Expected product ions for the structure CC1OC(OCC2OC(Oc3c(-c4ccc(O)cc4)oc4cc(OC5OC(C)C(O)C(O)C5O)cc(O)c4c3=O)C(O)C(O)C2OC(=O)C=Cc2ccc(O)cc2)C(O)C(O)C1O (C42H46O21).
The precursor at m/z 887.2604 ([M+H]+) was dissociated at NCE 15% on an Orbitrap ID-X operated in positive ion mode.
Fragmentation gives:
# S >30%
147.0437; 287.0555; 433.1131
# M 5-30%
309.0968
# W <5%
85.0278; 129.0540; 165.0544; 293.1012; 741.1971
